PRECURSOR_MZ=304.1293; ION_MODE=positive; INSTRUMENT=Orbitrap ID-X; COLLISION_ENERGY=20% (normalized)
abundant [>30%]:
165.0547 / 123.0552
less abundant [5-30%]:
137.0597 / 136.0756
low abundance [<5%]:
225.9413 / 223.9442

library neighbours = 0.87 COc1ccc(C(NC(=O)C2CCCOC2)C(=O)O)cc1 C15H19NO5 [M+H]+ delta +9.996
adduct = [M+H]+
formula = C15H17N3O4
smiles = c1cc(OC)ccc1C(NC(=O)c1cnn(CC)c1)C(=O)O
